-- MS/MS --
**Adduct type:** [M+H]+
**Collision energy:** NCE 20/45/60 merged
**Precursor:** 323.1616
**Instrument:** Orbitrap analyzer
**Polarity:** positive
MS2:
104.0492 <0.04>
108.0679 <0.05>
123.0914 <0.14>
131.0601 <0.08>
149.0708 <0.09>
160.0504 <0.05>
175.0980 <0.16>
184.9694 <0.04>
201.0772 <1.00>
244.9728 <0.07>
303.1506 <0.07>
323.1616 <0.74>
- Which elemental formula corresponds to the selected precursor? C17H19N6O+
- Identify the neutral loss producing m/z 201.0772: C7H10N2
- Neutral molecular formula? C17H18N6O
- Output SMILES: C(=O)(Nc1cccc(-c2nncn2C)c1)c1cncnc1C(C)C
